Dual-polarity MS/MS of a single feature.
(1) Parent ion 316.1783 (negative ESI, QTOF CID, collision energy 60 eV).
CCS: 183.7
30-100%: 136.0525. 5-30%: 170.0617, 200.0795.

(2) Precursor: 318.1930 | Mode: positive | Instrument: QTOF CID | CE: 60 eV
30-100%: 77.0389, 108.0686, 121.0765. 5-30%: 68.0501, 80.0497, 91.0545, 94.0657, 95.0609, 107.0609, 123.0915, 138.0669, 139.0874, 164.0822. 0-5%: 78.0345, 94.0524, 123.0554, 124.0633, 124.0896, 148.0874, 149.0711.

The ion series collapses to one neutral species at 317.1856 from 316.1783 as [M-H]-, 317.1857 from 318.1930 as [M+H]+.
{"formula": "C16H23N5O2", "fragments": "from the [M+H]+ precursor, 123.0915 C7H11N2+; 121.0765 C7H9N2+; 108.0686 C6H8N2+; 95.0609 C5H7N2+; 80.0497 C5H6N+", "smiles": "CCc1nnc(C)cc1C(=O)Nc1c(C)nn(CCOC)c1C"}
